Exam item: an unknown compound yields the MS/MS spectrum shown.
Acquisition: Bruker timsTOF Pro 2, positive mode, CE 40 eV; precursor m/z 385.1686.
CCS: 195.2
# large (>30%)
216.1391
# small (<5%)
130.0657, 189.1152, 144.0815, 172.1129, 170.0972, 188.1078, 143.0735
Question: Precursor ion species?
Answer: [M+H]+
Question: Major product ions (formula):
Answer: 216.1391 C14H18NO+; 130.0657 C9H8N+
Question: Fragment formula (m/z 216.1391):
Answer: C14H18NO+
Question: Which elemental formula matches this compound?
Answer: C22H25ClN2O2
Question: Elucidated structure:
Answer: CC(C(=O)NCc1ccc(Cl)cc1)N1CC2(CCOCC2)c2ccccc21
